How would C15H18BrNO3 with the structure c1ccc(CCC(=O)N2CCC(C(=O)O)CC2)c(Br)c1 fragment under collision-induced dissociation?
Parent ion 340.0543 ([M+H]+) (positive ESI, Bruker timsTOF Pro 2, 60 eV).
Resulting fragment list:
| m/z | rel. int. |
|---|---|
| 68.0495 | 3 |
| 77.0397 | 12 |
| 78.0459 | 28 |
| 82.0650 | 5 |
| 84.0821 | 30 |
| 90.0478 | 16 |
| 94.0653 | 6 |
| 103.0547 | 47 |
| 104.0632 | 100 |
| 112.0764 | 31 |
| 113.0596 | 4 |
| 168.9656 | 24 |
| 170.9636 | 46 |
| 182.9818 | 5 |
CCS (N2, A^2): 165.9
